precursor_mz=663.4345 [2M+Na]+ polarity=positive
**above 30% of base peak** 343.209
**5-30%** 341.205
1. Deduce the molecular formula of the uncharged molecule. C17H28N4O2
2. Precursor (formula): C34H56N8NaO4+
3. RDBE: 6
4. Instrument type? Bruker timsTOF Pro 2
5. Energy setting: 60 eV
6. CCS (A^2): 259.1
